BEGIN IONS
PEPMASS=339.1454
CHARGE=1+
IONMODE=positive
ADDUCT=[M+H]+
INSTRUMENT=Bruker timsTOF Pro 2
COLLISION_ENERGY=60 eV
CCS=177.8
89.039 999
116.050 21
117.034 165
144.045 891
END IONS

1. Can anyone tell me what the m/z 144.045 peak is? C9H6NO+
2. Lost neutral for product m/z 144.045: C9H13N3O2
3. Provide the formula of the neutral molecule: C18H18N4O3
4. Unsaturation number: 12
5. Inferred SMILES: Cc1noc(C2CCN(C(=O)c3cc4ccccc4c(=O)[nH]3)CC2)n1
